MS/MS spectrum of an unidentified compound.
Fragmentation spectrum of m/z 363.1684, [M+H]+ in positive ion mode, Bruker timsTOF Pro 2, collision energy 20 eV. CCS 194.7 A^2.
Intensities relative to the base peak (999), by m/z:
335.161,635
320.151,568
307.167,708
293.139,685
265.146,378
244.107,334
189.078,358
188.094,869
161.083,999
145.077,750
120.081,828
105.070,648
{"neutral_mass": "362.1604", "precursor_ion": "C18H19N8O+", "fragments": "293.139 C17H17N4O+, 265.146 C16H17N4+, 189.078 C9H9N4O+, 188.094 C9H10N5+, 161.083 C8H9N4+, 120.081 C8H10N+, 105.070 C8H9+", "formula": "C18H18N8O", "rdbe": "14", "groups": "amide; benzene ring; pyridine; pyrazole", "smiles": "c1ccc(CC(C(=O)Nc2cnc3c(c2)c(C)nn3C)n2cnnn2)cc1"}
